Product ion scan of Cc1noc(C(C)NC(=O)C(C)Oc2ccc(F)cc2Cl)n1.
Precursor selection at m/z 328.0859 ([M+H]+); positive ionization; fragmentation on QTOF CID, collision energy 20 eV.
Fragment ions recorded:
70.0648 ... 0.064
85.0397 ... 0.026
111.0560 ... 0.050
128.0822 ... 0.073
138.0668 ... 0.035
154.0981 ... 0.398
173.0170 ... 1.000
182.0934 ... 0.169
183.1009 ... 0.039
216.0592 ... 0.043
244.0539 ... 0.259
328.0866 ... 0.249
